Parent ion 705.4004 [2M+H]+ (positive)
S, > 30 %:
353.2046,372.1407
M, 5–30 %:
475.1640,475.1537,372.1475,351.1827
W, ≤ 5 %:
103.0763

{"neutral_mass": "352.1962", "formula": "C19H26F2N2O2", "groups": "alcohol; urea; benzene ring; piperidine; aryl fluoride", "smiles": "c1ccc(F)c(CC2CCN(C(=O)NC3CCC(O)CC3)CC2)c1F", "name": "4-[(2,6-difluorophenyl)methyl]-N-[(1r,4r)-4-hydroxycyclohexyl]piperidine-1-carboxamide", "instrument": "Bruker timsTOF Pro 2", "collision_energy": "40 eV", "ccs": "264.3"}
